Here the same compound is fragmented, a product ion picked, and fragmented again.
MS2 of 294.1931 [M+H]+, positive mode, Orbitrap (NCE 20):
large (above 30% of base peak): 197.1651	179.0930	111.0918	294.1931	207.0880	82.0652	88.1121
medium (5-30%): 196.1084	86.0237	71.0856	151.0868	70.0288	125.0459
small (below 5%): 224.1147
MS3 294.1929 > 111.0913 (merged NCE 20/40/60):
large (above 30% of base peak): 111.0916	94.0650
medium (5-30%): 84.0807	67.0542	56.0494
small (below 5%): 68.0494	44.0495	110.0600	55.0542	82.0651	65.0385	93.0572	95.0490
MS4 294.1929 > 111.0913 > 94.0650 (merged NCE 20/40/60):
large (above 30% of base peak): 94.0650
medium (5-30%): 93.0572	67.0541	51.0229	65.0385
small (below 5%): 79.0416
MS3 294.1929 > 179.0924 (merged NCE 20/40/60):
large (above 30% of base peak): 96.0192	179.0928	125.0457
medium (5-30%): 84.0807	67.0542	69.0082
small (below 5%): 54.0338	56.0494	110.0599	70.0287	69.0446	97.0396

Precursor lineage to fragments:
C14H24N5O2+ -(C8H13N3O2)-> C6H11N2+ -(H3N)-> C6H8N+
C14H24N5O2+ -(C6H13NO)-> C8H11N4O+
- Which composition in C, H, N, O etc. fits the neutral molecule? C14H23N5O2
- Give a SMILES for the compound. CC(C)C(C)NC(=O)C1CCN(C(=O)c2cn[nH]n2)CC1
